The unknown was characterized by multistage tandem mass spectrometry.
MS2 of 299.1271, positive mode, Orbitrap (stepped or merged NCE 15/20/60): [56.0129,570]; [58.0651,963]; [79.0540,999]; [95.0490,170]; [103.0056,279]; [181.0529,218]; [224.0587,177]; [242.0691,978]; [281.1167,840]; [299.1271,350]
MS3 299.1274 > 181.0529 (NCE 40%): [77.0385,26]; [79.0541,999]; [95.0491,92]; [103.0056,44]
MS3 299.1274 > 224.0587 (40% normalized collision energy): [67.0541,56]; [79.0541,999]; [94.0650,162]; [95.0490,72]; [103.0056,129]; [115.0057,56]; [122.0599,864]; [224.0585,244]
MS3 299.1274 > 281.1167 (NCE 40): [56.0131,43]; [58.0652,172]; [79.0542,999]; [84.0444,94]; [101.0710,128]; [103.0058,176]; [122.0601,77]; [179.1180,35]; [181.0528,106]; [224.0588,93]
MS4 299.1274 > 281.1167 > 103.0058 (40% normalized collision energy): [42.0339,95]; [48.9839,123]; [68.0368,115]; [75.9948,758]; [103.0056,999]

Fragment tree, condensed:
C13H20ClN4O2+ -(C4H10N2O2)-> C9H10ClN2+
C13H20ClN4O2+ -(C3H9NO)-> C10H11ClN3O+
C13H20ClN4O2+ -(H2O)-> C13H18ClN4O+ -(C10H14N2O)-> C3H4ClN2+
Adduct: [M+H]+
Formula: C13H19ClN4O2
Smiles: O=C(NC1CC(Cn2cc(Cl)cn2)CC1O)N1CCC1
